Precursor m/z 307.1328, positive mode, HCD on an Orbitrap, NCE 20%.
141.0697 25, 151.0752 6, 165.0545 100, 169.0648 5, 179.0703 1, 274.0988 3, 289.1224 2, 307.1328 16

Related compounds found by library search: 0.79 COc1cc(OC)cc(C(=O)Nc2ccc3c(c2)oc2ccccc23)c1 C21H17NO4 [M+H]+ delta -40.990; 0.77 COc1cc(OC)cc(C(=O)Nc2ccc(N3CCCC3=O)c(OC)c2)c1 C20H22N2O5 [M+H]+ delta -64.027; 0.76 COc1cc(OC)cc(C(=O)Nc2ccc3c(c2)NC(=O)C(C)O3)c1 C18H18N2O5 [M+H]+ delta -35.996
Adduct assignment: [M+H]+
Which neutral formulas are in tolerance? C20H18O3 (-0.2 ppm), C18H20F2S (+0.5 ppm), C12H20ClFN4O2 (-1.2 ppm), C13H24ClN2O2P (-2.8 ppm); 22 CHNOPSFCl formulas within 5 ppm
Elemental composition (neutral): C20H18O3
Fragmentation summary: 165.0545 C9H9O3+, 151.0752 C9H11O2+, 141.0697 C11H9+
Structure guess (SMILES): c1cccc2ccc(CC(=O)c3ccc(OC)cc3OC)cc12
